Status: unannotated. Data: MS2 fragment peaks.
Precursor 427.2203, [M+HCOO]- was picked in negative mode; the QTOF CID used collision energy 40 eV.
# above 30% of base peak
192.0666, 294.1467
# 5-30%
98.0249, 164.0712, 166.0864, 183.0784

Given [M+HCOO]-, one obtains M = 427.2203 - 44.9982 = 382.2221 Da.
Elemental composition C18H30N4O5 (+1.2 ppm, RDBE 6), picked from 49 formulas within 10 ppm.
My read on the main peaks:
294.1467 C14H20N3O4-, loss of C5H11NO3
192.0666 C10H10NO3-, loss of C9H21N3O4
183.0784 C8H11N2O3-, loss of C11H20N2O4
166.0864 C9H12NO2-, loss of C10H19N3O5
164.0712 C9H10NO2-, loss of C10H21N3O5
98.0249 C4H4NO2-, loss of C15H27N3O5
Annotated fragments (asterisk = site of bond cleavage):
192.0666 *C(=O)CCC(=O)N1CCCCC1C(*)=O
183.0784 *C(=O)CCC(=O)NCCNC(C)=O
98.0249 *NC(=O)CCC(*)=O
It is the C18H30N4O5 compound drawn as C1(C(=O)N2CCOCC2)CCCCN1C(=O)CCC(=O)NCCNC(C)=O.
